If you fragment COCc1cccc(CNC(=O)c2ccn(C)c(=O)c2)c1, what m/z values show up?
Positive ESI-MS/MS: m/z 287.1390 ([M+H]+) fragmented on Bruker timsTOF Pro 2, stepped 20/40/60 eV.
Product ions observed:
s, 30-100%: m/z 105.0707 [C8H9+], 198.0921, 255.1135 [C15H15N2O2+]
m, 5-30%: m/z 80.0510 [C5H6N+], 108.0454 [C6H6NO+], 136.0400 [C7H6NO2+], 141.0706, 212.1072
